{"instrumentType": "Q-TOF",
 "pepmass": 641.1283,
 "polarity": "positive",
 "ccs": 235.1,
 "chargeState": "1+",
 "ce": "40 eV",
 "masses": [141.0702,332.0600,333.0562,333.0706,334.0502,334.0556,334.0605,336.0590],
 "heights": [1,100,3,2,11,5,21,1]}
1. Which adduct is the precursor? [2M+Na]+
2. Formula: C14H16ClN3OS
3. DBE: 8
4. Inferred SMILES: Cc1csc(C(=O)NC2CC(Cn3cccn3)C2)c1Cl
5. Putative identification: 3-chloro-4-methyl-N-[(1s,3s)-3-[(1H-pyrazol-1-yl)methyl]cyclobutyl]thiophene-2-carboxamide
